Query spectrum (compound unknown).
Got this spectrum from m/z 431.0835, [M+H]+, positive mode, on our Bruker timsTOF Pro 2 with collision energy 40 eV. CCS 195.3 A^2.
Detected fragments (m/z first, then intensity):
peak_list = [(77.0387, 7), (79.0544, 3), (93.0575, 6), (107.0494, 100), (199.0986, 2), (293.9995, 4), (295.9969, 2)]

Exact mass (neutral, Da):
430.0754
Which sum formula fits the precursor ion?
C21H20ClN2O4S+
Exercise: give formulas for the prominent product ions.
293.9995 C13H9ClNO3S+, 107.0494 C7H7O+, 93.0575 C6H7N+, 77.0387 C6H5+
Annotation, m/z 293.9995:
C13H9ClNO3S+
Going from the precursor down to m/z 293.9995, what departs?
C8H11NO
Informative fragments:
77.0387 = phenyl
What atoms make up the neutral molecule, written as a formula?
C21H19ClN2O4S
Count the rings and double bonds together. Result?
13
Which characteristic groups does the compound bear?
amide, phenol, aniline nitrogen, sulfonamide, benzene ring, aryl chloride
Structural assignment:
CN(Cc1cccc(O)c1)C(=O)c1cc(S(=O)(=O)Nc2ccccc2)ccc1Cl
